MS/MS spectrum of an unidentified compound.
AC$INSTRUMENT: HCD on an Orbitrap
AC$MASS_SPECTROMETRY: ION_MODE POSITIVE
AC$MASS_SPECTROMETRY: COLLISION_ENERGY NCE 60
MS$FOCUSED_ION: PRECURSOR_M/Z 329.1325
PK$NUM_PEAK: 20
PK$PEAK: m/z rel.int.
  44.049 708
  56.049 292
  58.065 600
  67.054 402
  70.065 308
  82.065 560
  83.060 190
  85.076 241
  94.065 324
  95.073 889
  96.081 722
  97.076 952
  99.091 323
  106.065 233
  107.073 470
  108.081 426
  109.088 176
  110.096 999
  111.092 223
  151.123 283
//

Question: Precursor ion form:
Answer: [M+H]+
Question: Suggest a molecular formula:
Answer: C15H21FN2O3S
Question: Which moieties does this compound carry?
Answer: alcohol, tertiary amine, sulfonamide, benzene ring, piperazine, aryl fluoride
Question: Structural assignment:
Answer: O=S(=O)(c1cccc(F)c1)N1CCN(CC(O)C2CC2)CC1
